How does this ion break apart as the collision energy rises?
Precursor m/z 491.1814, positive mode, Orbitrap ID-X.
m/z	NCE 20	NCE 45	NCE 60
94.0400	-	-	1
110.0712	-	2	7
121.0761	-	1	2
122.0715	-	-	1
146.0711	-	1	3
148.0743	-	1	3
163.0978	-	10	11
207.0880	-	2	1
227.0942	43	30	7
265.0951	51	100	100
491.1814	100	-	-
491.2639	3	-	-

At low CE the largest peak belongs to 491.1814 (C23H23F4N6O2+); by high CE, 265.0951 (C14H12F3N2+) is largest.
ADDUCT: [M+H]+
FRAGMENTS: 265.0951 C14H12F3N2+, 227.0942 C9H12FN4O2+, 163.0978 C8H11N4+
FORMULA: C23H22F4N6O2
SMILES: FC(F)(F)c1cc(-c2cnc(C(C)Nc3nccc(N4C(=O)OCC4C(C)F)n3)cc2C)ccn1
